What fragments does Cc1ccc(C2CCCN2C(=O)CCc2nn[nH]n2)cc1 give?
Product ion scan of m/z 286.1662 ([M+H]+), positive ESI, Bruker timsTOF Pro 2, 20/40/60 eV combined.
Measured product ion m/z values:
msms = {105.0705: (39, "C8H9+"), 117.0706: (15, "C9H9+"), 125.0466: (17, "C4H5N4O+"), 129.0706: (14, "C10H9+"), 130.0782: (24, "C10H10+"), 145.1020: (100, "C11H13+"), 162.1286: (13, "C11H16N+"), 286.1669: (25, "C15H20N5O+")}
